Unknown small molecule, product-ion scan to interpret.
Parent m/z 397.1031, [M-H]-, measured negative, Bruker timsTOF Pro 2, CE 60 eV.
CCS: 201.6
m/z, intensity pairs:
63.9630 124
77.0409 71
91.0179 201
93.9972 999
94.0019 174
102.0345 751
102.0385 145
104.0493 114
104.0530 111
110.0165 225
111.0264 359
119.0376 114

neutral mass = 398.1100
precursor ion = C21H18FN2O3S-
fragments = 119.0376 C7H5NO-; 104.0493 C7H6N-; 102.0345 C7H4N-; 93.9972 CH4NO2S-; 63.9630 O2S-
formula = C21H19FN2O3S
rdbe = 13
groups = amide, sulfonamide, benzene ring, aryl fluoride
smiles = CNS(=O)(=O)c1cc(C(=O)NC(c2ccccc2)c2ccccc2)ccc1F
